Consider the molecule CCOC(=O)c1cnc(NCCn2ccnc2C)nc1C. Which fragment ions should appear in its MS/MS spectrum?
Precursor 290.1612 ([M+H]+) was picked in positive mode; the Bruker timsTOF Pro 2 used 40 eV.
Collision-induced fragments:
83.0610 3
134.0716 13
162.0665 33
180.0771 100
208.1082 3
CCS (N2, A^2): 171.4
